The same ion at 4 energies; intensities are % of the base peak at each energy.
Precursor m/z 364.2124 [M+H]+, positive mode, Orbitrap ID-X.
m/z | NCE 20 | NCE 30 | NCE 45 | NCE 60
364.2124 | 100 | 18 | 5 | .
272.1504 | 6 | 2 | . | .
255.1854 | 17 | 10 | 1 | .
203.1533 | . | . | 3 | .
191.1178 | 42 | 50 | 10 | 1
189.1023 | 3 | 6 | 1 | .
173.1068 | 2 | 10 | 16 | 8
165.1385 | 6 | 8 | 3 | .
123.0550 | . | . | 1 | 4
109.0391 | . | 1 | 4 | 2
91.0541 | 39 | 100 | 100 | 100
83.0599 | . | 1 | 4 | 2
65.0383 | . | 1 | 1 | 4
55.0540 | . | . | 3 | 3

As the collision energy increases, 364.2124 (C21H26N5O+) gives way to 91.0541 (C7H7+) as the dominant ion.
{"formula": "C21H25N5O", "smiles": "n1(C)cc(C(=O)Nc2cnn(Cc3ccccc3)c2)c(C2CCCCC2)n1"}
